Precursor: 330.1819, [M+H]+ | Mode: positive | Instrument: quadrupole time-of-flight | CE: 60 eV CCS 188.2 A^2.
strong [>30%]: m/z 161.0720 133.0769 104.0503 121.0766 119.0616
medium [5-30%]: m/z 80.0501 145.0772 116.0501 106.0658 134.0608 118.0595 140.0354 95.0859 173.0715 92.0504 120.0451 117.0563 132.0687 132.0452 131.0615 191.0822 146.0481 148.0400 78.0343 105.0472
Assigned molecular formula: C18H23N3O3
What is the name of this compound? rac-(5R,6S)-6-{2-azaspiro[3.4]octane-2-carbonyl}-4-methyl-5-(pyridin-3-yl)morpholin-3-one
Annotation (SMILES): CN1C(=O)COC(C(=O)N2CC3(CCCC3)C2)C1c1cccnc1
